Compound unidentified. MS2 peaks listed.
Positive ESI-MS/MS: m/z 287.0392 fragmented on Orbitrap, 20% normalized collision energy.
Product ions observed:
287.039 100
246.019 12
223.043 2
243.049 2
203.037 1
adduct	[M+H]+
formula	C12H9ClF2N2O2
groups	carboxylic acid, benzene ring, pyrazole, aryl chloride
smiles	c1ccc(-n2nc(C)c(C(=O)O)c2C(F)F)cc1Cl
